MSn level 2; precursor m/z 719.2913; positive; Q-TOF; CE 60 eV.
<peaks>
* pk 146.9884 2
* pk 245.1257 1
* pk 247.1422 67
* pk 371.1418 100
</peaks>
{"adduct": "[2M+Na]+", "formula": "C18H24N2O3S", "fragments": "247.1422 C12H20N2NaO2+", "smiles": "CC1CN(C(=O)C2CSc3ccccc3O2)CC1N1CCOCC1", "name": "4-[1-(2,3-dihydro-1,4-benzoxathiine-2-carbonyl)-4-methylpyrrolidin-3-yl]morpholine"}
